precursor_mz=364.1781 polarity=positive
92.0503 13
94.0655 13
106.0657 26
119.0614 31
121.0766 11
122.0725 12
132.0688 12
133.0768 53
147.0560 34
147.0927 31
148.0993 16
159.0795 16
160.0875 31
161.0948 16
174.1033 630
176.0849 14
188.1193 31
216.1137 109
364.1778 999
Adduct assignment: [M+H]+. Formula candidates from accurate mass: C19H26ClN3O2 (-1.5 ppm), C12H23ClFN9O (+2.8 ppm), C20H21N5O2 (+3.6 ppm), C12H20F3N9O (-9.5 ppm); 52 CHNOPSFCl formulas within 10 ppm. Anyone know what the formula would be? C20H21N5O2. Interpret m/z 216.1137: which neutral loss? C8H8N2O. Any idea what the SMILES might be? Cc1cc2nc(C)c(CCC(=O)N3CC(=O)Nc4ccccc43)c(C)n2n1. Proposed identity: 4-(3-{2,5,7-trimethylpyrazolo[1,5-a]pyrimidin-6-yl}propanoyl)-1,2,3,4-tetrahydroquinoxalin-2-one. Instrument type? Bruker timsTOF Pro 2. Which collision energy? stepped 20/40/60 eV. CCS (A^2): 175.4.
